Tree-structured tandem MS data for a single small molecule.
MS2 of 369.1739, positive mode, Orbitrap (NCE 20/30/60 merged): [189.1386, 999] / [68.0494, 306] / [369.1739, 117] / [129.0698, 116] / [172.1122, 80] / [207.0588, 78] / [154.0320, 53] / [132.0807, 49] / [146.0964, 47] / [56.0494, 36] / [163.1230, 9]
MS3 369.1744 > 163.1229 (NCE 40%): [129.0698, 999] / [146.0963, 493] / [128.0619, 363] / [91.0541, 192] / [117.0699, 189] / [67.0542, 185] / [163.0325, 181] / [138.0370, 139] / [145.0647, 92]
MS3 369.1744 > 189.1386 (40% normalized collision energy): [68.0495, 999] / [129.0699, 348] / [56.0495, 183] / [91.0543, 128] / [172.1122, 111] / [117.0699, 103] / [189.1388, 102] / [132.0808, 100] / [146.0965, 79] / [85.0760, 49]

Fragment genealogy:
C20H25N4OS+ -(C10H10N2OS)-> C10H15N2+
C20H25N4OS+ -(C8H8N2OS)-> C12H17N2+
ADDUCT	[M+H]+
FORMULA	C20H24N4OS
SMILES	Cc1sc2nc(C(C)N3CC(N)C(c4ccccc4)C3)[nH]c(=O)c2c1C
